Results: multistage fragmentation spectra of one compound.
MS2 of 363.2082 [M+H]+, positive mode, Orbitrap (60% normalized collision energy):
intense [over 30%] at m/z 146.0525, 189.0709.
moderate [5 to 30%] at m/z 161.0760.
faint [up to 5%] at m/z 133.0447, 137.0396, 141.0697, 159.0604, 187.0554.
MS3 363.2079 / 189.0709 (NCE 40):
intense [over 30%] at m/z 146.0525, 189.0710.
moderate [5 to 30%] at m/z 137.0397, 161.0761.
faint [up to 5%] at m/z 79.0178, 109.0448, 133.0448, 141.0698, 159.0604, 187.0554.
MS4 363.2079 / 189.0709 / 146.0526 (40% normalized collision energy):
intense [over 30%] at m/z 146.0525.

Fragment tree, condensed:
C20H28FN2O3+, minus C8H18N2O2 gives C12H10FO+, minus C2H3O gives C10H7F+
- Which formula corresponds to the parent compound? C20H27FN2O3
- Molecular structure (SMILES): C1COCCN1CC(C)(O)CNCc1ccc(-c2ccc(F)cc2C)o1
